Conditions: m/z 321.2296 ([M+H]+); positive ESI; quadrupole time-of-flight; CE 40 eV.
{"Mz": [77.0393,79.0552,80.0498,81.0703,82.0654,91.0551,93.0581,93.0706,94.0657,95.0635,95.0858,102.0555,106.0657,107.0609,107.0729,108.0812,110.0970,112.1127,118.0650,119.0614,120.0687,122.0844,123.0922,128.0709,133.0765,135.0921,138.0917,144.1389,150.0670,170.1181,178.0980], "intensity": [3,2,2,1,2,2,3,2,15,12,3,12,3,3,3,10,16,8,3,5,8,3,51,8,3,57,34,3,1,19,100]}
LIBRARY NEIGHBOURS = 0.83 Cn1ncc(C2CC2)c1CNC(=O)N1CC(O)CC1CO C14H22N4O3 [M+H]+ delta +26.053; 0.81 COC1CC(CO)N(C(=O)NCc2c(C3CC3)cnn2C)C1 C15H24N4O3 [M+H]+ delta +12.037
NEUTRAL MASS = 320.2212
FORMULA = C17H28N4O2
FRAGMENTS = 178.0980 C9H12N3O+, 170.1181 C9H16NO2+, 138.0917 C8H12NO+, 135.0921 C8H11N2+, 123.0922 C7H11N2+, 110.0970 C7H12N+, 108.0812 C7H10N+, 94.0657 C6H8N+
SMILES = COCC1CCCCN(C(=O)NCc2c(C3CC3)cnn2C)C1
